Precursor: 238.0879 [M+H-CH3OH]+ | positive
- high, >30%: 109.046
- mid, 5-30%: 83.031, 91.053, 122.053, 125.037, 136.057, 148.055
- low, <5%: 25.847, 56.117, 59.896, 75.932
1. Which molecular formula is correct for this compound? C13H16FNO4
2. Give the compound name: 2-[(3-fluoro-5-methylphenyl)formamido]-3-methoxy-2-methylpropanoic acid
3. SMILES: COCC(C)(NC(=O)c1cc(C)cc(F)c1)C(=O)O
4. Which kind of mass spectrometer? Bruker timsTOF Pro 2
5. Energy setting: 60 eV
6. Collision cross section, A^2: 152.1
